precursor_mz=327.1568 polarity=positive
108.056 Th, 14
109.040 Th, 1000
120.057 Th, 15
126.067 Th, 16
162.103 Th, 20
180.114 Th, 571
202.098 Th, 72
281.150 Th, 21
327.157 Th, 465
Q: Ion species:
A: [M+H]+
Q: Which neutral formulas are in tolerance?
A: C13H27O7P (+0.3 ppm), C16H18N6O2 (+1.2 ppm), C15H31ClOS2 (-2.9 ppm); 47 CHNOPSFCl formulas within 10 ppm
Q: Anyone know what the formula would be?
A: C16H18N6O2
Q: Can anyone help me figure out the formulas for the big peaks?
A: 202.098 C11H12N3O+; 180.114 C9H14N3O+; 109.040 C5H5N2O+
Q: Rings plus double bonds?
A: 11
Q: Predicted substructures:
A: amide, pyridine, imidazole
Q: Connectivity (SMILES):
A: CC(C)C(NC(=O)c1cn(C)cn1)c1nc(-c2cccnc2)no1
Q: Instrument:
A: Bruker timsTOF Pro 2
Q: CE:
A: 20 eV
Q: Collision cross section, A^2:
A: 181.8
